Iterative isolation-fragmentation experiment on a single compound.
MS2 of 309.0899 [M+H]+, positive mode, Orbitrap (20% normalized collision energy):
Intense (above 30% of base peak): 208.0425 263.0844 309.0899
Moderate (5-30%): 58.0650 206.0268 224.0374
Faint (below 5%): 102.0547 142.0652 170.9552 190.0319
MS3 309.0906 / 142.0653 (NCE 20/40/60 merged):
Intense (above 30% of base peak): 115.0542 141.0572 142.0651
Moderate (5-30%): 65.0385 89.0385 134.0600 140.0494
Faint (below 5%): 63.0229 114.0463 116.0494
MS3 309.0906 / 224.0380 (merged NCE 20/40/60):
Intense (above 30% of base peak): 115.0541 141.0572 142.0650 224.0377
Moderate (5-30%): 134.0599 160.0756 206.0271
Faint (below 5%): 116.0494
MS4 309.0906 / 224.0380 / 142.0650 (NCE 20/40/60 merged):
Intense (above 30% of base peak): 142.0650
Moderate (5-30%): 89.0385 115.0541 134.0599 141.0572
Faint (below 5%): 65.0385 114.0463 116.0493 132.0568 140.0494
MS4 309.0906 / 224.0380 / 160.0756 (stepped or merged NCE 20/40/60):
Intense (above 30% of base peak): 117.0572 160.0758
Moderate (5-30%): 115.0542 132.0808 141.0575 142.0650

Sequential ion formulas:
C14H17N2O4S+, minus C4H9NO4S gives C10H8N+
From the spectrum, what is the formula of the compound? C14H16N2O4S
Can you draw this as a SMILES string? Cc1cc(S(=O)(=O)N(C)C(C)C(=O)O)c2ncccc2c1
